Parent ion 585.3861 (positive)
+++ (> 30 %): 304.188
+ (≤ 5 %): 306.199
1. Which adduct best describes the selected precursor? [2M+Na]+
2. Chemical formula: C16H27NO3
3. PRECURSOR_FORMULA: C32H54N2NaO6+
4. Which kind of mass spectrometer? Bruker timsTOF Pro 2
5. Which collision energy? 20 eV
6. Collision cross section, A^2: 250.5
